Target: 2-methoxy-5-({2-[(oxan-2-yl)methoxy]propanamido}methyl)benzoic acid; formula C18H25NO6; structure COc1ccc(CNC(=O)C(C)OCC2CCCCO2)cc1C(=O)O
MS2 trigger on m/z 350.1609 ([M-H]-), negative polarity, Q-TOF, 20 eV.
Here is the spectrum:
# +++ above 30% of base peak
119.0504 [C8H7O-],186.1139 [C9H16NO3-],276.1608 [C16H22NO3-],306.1713 [C17H24NO4-],350.1623 [C18H24NO6-]
# ++ 5-30%
178.0873 [C10H12NO2-],208.0982 [C11H14NO3-],304.1561 [C17H22NO4-]
# + below 5%
88.0413 [C3H6NO2-],160.0767 [C10H10NO-],190.0870 [C11H12NO2-],204.1390 [C13H18NO-]
CCS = 184.8
